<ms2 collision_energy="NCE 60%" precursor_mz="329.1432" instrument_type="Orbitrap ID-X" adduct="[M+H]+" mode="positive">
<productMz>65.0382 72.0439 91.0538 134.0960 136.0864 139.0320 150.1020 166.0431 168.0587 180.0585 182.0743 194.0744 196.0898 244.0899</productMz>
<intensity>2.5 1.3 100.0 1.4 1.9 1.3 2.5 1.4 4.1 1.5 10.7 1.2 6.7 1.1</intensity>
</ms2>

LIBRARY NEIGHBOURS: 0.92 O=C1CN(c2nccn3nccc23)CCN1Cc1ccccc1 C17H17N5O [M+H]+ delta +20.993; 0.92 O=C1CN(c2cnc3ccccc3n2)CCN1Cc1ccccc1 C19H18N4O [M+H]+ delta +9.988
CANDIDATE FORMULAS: C17H20N4OS (+0.4 ppm), C16H22ClFN2O2 (+1.6 ppm), C16H24O5S (+4.5 ppm), C14H18F6N2 (-4.6 ppm); 22 CHNOPSFCl formulas within 5 ppm
FORMULA: C17H20N4OS
FRAGMENTS: 196.0898 C9H14N3S+; 182.0743 C8H12N3S+; 91.0538 C7H7+
DIAGNOSTIC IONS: 91.0538 = benzyl/tropylium
SMILES: CSc1nc(C)cc(N2CCN(Cc3ccccc3)C(=O)C2)n1
